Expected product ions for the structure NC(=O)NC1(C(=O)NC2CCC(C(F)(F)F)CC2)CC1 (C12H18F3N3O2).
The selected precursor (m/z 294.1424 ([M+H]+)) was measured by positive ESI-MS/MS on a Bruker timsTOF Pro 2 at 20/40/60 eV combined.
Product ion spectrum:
251.137|100 (C11H18F3N2O+)
168.100|28 (C7H13F3N+)
277.116|27 (C12H16F3N2O2+)
84.045|21 (C4H6NO+)
127.051|18 (C5H7N2O2+)
99.056|15 (C4H7N2O+)
131.067|7 (C7H9F2+)
111.061|6 (C7H8F+)
